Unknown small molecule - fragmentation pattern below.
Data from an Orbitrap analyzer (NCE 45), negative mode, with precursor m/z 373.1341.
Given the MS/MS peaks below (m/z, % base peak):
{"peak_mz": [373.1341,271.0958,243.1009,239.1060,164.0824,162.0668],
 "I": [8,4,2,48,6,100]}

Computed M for [M-H]-: 373.1341 + 1.0073 = 374.1414
Formula: C18H22N4O3S, +0.3 ppm, RDBE 10 (one of 51 candidates at 5 ppm).
Given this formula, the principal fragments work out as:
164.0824 C8H10N3O-, loss of C10H11NO2S
162.0668 C8H8N3O-, loss of C10H13NO2S
Final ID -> Cc1c(NC(=O)c2ccc(S(=O)(=O)N3CCCC3)cc2)n[nH]c1C1CC1 | C18H22N4O3S
